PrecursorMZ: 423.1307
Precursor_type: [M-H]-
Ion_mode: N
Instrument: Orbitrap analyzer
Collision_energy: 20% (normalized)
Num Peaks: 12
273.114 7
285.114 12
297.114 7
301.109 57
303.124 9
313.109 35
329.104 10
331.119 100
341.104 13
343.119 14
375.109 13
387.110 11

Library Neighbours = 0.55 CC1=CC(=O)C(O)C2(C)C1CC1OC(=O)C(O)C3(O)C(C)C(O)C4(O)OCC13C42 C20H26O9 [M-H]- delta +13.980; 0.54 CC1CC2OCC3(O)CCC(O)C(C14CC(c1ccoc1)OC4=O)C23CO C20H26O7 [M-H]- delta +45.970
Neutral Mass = 424.1369
Formula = C20H24O10
Np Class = Terpenoids / Triterpenoids / Quassinoids
Groups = lactone; ketone; alcohol; epoxide
Smiles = CC1=CC(=O)C(O)C2(C)C1CC1OC(=O)C(O)C3(O)C4(CO4)C(O)C4(O)OCC13C42
Name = Pasakbumin b
Main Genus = Eurycoma
